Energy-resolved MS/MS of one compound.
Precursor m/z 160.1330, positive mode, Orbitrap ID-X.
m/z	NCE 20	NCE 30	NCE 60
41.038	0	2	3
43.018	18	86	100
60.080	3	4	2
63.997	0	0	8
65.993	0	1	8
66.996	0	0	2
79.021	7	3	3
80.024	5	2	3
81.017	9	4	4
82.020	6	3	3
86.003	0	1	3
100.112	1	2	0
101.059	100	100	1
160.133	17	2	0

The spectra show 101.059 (C5H9O2+) as the strongest signal at low energy, with 43.018 (C2H3O+) taking its place at high energy.
Adduct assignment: [M]+. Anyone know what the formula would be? C8H18NO2+. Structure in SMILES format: O=C(C)OC(C)C[N+](C)(C)C. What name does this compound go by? CAS-62-51-1.
